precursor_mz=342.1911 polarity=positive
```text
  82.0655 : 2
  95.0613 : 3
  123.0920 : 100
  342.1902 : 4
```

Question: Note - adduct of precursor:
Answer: [M+H]+
Question: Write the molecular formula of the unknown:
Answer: C16H22F3N5
Question: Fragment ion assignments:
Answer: 123.0920 C7H11N2+, 95.0613 C5H7N2+
Question: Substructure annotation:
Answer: tertiary amine, piperidine, imidazole, pyrazole, trifluoromethyl
Question: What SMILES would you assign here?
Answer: CCc1nn(C)cc1CN1CCCC(c2ncc(C(F)(F)F)[nH]2)C1
Question: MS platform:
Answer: Bruker timsTOF Pro 2
Question: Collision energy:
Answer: 20/40/60 eV combined
Question: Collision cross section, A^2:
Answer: 176.7
